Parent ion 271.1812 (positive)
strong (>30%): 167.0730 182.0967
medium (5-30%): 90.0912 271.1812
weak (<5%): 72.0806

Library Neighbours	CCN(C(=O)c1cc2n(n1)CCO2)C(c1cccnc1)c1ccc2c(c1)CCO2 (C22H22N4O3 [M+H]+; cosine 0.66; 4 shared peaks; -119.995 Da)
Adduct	[M+H]+
Candidate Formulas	C17H22N2O (+2.6 ppm), C15H27O2P (-3.5 ppm), C16H27ClO (-4.1 ppm); 7 CHNOPSFCl formulas within 5 ppm
Formula	C17H22N2O
Smiles	CN(C)CCOC(C)(c1ccccc1)c1ccccn1
Name	UNII-WC177DTO9Q
Instrument	Orbitrap ID-X
Collision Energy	merged NCE 15/20/60
